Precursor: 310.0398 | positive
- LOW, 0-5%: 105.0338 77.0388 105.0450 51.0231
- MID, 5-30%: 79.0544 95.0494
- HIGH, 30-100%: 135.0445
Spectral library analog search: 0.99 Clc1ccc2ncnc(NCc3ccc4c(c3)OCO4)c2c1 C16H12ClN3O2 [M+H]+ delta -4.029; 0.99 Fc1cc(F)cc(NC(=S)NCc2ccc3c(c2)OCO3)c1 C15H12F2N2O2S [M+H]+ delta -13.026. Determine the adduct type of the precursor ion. [M+H]+. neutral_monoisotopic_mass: 309.0323. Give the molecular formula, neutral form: C15H13Cl2NO2. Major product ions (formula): 135.0445 C8H7O2+, 105.0338 C7H5O+, 95.0494 C6H7O+, 79.0544 C6H7+. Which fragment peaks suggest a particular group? 135.0445 = methylenedioxybenzyl or methoxybenzoyl; 77.0388 = phenyl. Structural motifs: secondary amine; benzene ring; aryl chloride. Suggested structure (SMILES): Clc1cccc(CNCc2ccc3c(c2)OCO3)c1Cl. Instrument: Orbitrap ID-X. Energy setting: NCE 60%.
